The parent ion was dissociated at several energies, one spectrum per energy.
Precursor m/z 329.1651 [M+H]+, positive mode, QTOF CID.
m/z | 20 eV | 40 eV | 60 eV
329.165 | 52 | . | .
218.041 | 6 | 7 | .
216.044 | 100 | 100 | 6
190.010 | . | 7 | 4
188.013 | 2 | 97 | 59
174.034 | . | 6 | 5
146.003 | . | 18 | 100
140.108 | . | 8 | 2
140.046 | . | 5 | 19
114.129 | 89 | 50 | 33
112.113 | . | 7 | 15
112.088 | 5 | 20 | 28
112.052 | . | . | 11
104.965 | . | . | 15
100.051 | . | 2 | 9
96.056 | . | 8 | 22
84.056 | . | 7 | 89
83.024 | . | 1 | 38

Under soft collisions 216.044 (C7H10N3O3S+) leads; under hard collisions 146.003 (C3H4N3O2S+) leads.
Q: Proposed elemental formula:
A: C14H24N4O3S
Q: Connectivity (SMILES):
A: CCn1c(C)nnc1S(=O)(=O)CC(=O)N1C(C)CCCC1C
